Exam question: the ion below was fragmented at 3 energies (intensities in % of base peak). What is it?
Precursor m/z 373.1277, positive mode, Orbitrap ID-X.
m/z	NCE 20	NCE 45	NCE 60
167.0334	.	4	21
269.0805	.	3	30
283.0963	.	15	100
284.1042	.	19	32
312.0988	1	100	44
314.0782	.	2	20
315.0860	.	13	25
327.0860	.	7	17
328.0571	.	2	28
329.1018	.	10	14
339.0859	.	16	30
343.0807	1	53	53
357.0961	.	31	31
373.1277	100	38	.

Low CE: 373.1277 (C20H21O7+) most intense. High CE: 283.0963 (C17H15O4+) most intense.
Q: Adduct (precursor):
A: [M+H]+
Q: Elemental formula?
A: C20H20O7
Q: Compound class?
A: Phenylpropanoids and polyketides > Flavonoids
Q: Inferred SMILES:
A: COc1cc(OC)c2c(=O)cc(-c3cc(OC)c(OC)c(OC)c3)oc2c1
Q: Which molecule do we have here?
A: 5,7,3',4',5'-Pentamethoxyflavone
